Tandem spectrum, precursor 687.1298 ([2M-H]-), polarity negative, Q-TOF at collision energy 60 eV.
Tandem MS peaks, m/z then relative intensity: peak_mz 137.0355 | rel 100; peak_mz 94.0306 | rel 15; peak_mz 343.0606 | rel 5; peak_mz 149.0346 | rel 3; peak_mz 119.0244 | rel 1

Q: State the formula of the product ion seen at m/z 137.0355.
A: C6H5N2O2-
Q: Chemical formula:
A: C16H13ClN4O3
Q: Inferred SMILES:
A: O=C(NCCc1nc(-c2cccc(Cl)c2)no1)c1ccc(O)nc1
